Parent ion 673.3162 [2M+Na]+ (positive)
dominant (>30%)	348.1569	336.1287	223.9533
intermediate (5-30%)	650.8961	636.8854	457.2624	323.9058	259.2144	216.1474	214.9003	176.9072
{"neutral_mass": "325.1638", "formula": "C15H23N3O5", "smiles": "CCCc1noc(CCCC(=O)N2CCOC(CC(=O)O)C2)n1", "instrument": "Bruker timsTOF Pro 2", "collision_energy": "60 eV", "ccs": "239.2"}
